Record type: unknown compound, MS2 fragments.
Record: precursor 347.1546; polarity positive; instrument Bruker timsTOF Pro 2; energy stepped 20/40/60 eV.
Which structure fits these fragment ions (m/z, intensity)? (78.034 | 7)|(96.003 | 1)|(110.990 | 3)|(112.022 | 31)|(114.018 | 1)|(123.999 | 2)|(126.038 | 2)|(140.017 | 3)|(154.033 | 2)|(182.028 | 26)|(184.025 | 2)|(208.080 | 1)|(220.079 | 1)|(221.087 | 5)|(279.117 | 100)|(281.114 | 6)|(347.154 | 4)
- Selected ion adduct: [M+H]+
- Identify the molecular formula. C17H22N4O2S
- 2D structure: CC(=O)NCc1ccc(C(=O)N2CCCCC2Cn2cccn2)s1
- Best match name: N-[(5-{2-[(1H-pyrazol-1-yl)methyl]piperidine-1-carbonyl}thiophen-2-yl)methyl]acetamide
